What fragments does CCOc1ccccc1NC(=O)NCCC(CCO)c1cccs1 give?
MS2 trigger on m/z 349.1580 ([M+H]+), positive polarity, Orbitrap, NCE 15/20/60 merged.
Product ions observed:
minor: [92.0492 [C6H6N+], 97.0104 [C5H5S+], 121.0646 [C8H9O+], 123.0260 [C7H7S+], 151.0575 [C9H11S+]]
moderate: [109.0520 [C6H7NO+], 186.0946 [C9H16NOS+], 349.1575 [C18H25N2O3S+]]
major: [110.0598 [C6H8NO+], 138.0911 [C8H12NO+]]
